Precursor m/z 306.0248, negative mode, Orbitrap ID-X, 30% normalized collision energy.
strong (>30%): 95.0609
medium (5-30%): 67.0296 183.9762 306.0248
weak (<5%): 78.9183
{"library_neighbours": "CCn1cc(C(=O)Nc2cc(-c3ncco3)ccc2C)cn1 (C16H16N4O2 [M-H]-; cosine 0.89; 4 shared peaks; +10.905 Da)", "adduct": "[M-H]-", "formula": "C13H14BrN3O", "precursor_ion": "C13H13BrN3O-", "rdbe": "8", "name": "N-(4-bromo-3-methylphenyl)-1-ethyl-1H-pyrazole-4-carboxamide", "smiles": "CCn1cc(C(=O)Nc2ccc(Br)c(C)c2)cn1"}
